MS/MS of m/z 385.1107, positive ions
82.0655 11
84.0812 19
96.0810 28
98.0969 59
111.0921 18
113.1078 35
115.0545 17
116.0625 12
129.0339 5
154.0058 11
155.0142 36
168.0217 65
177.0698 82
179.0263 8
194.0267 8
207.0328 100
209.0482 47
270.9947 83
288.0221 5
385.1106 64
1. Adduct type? [M+H]+
2. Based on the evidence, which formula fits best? C16H21ClN4O3S
3. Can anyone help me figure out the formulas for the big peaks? 270.9947 C10H8ClN2O3S+, 209.0482 C10H10ClN2O+, 98.0969 C6H12N+
4. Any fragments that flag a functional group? 84.0812 = tetrahydropyridinium (piperidine type)
5. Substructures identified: methoxy; secondary amine; sulfonamide; benzene ring; piperidine; pyrazole; aryl chloride
6. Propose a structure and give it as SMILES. COc1ccc(Cl)cc1-n1cc(S(=O)(=O)NCC2CCCNC2)cn1
7. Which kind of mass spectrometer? Bruker timsTOF Pro 2
8. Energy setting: 40 eV
9. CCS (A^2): 197.5
